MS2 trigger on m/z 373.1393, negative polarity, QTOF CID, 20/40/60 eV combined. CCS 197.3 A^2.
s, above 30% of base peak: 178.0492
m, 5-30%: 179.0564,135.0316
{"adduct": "[M+HCOO]-", "candidate_formulas": "C18H20N2O4 (-3.7 ppm), C9H22FN6O4P (-4.0 ppm), C14H16N8O2 (+4.5 ppm), C11H26ClN4O3P (-6.1 ppm); 50 CHNOPSFCl formulas within 10 ppm", "formula": "C18H20N2O4", "fragments": "178.0492 C9H8NO3-", "smiles": "CCOc1ccc(N2CC(C(=O)NCc3ccco3)CC2=O)cc1", "name": "1-(4-ethoxyphenyl)-N-[(furan-2-yl)methyl]-5-oxopyrrolidine-3-carboxamide"}
